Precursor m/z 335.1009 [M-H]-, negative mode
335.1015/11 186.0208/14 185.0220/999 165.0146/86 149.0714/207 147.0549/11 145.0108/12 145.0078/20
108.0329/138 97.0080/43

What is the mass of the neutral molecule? 336.1086. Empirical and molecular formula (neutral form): C17H15F3N2O2. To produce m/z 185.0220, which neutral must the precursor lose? C8H10N2O. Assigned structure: CC1CN(C(=O)Cc2cccc(C(F)(F)F)c2)c2cccnc2O1. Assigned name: 1-{3-methyl-1H,2H,3H-pyrido[2,3-b][1,4]oxazin-1-yl}-2-[3-(trifluoromethyl)phenyl]ethan-1-one. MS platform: Bruker timsTOF Pro 2. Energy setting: 20/40/60 eV combined. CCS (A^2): 177.1.
